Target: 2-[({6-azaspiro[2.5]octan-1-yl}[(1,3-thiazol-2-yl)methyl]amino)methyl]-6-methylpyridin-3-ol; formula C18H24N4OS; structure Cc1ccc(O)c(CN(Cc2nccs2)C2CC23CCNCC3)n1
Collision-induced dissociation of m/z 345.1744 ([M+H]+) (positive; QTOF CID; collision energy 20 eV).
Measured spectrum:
S (above 30% of base peak):
110.097,224.122,345.175
M (5-30%):
115.032,122.060,207.095,226.117,236.086
W (below 5%):
108.081,139.124,151.087,153.104,217.132,248.085,260.175
CCS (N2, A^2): 175.9
